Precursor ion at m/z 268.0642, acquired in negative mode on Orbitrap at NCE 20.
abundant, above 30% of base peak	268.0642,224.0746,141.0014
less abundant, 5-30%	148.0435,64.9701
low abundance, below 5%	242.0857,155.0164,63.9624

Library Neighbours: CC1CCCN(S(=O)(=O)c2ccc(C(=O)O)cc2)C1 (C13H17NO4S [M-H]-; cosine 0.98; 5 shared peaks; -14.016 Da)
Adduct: [M-H]-
Candidate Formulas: C9H13F2NO6 (+1.4 ppm), C15H12ClN3 (-1.9 ppm), C13H16FNS2 (+2.4 ppm), C12H15NO4S (-2.6 ppm), C10H9F2N5O2 (-3.5 ppm); 9 CHNOPSFCl formulas within 5 ppm
Formula: C12H15NO4S
Fragments: 224.0746 C11H14NO2S-; 141.0014 C6H5O2S-; 64.9701 HO2S-
Groups: carboxylic acid, sulfonamide, benzene ring, piperidine
Smiles: O=C(O)c1ccc(S(=O)(=O)N2CCCCC2)cc1
